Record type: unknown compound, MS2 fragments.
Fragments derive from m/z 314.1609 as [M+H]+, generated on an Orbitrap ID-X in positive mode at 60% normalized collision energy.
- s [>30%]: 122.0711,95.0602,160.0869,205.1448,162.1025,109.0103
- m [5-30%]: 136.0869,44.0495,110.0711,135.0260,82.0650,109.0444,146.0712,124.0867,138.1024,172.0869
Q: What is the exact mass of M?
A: 313.1539
Q: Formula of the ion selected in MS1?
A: C16H20N5O2+
Q: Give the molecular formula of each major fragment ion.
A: 160.0869 C9H10N3+, 122.0711 C6H8N3+, 95.0602 C5H7N2+
Q: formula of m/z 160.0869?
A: C9H10N3+
Q: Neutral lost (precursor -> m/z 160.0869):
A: C7H10N2O2
Q: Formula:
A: C16H19N5O2
Q: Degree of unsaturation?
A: 10
Q: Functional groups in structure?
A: amide, pyrrolidine
Q: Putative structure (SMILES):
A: Cc1ccc(N2CC3CN(C(=O)c4cc(C)on4)CC3C2)nn1
